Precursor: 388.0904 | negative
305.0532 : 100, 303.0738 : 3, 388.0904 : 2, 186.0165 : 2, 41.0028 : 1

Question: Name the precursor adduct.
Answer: [M-H]-
Question: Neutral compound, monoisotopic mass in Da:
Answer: 389.0987
Question: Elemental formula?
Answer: C19H14F3N3O3
Question: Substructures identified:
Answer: amide, benzene ring, trifluoromethyl
Question: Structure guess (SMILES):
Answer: c1(C)cc(C(=O)Nc2cccc(C(=O)Nc3cccc(C(F)(F)F)c3)c2)on1
Question: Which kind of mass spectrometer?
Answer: Orbitrap ID-X
Question: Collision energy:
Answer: NCE 30%
